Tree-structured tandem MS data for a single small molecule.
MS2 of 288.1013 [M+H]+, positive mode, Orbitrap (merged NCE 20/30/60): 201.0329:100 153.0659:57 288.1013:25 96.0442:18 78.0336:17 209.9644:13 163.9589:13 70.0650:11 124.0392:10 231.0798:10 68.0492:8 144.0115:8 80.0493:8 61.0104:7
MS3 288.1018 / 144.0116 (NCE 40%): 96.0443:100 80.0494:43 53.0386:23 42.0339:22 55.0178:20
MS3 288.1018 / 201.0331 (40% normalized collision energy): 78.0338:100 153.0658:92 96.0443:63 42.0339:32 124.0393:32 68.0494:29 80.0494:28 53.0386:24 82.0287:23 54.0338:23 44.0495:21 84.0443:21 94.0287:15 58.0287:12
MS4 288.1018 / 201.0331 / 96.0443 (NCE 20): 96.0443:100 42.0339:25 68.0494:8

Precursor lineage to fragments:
C11H18N3O4S+, minus C6H12N2O2 gives C5H6NO2S+
C11H18N3O4S+, minus C4H9NO gives C7H9N2O3S+
formula: C11H17N3O4S
smiles: CNC(=O)c1cc(S(=O)(=O)N2CC(CO)C2)cn1C
